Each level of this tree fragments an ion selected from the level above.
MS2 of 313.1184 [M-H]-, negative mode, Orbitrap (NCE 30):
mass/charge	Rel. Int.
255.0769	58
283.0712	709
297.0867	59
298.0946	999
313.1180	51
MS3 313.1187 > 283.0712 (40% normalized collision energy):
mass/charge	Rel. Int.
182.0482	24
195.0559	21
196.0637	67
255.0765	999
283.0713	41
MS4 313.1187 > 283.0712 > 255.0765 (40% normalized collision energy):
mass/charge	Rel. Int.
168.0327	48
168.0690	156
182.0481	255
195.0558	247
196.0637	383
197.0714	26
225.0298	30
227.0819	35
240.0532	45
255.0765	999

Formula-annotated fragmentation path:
C17H17N2O4- -(C2H6)-> C15H11N2O4- -(CO)-> C14H11N2O3-
Neutral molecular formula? C17H18N2O4. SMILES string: CCc1c(C(=O)OC)ncc2[nH]c3cc(OC)c(OC)cc3c12. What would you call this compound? DMCM.
